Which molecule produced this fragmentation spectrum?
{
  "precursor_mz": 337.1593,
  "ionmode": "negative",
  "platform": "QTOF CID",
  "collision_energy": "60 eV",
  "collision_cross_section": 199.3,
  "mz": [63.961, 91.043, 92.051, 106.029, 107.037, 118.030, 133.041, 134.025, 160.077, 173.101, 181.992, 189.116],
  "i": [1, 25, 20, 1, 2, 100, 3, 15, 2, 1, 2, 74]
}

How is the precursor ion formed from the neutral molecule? [M-H]-
Exact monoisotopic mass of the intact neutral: 338.1664
What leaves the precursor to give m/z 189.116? C5H10NO2S
Neutral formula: C17H26N2O3S
Inferred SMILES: CCC(CC)C(=O)Nc1ccc(S(=O)(=O)NC2CCCC2)cc1
